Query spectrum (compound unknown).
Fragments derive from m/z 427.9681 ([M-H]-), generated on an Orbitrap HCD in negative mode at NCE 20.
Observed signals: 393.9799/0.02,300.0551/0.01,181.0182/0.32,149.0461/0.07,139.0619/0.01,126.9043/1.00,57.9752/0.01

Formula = C13H12IN5O2S
Smiles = Cc1cc(C(=O)NNC(=S)NC(=O)c2ccccc2I)n[nH]1
